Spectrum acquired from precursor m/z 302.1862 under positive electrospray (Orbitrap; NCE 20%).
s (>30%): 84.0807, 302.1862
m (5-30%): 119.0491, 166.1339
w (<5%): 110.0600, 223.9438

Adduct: [M+H]+
Candidate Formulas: C17H23N3O2 (-0.3 ppm), C9H25ClFN7O (-1.3 ppm), C10H23N9S (-2.6 ppm), C12H23F4N3O (+4.0 ppm), C14H24FN3O3 (-4.1 ppm); 10 CHNOPSFCl formulas within 5 ppm
Formula: C17H23N3O2
Smiles: Cc1ccc(C(=O)N2CCN(C(=O)CN3CCCC3)C2)cc1
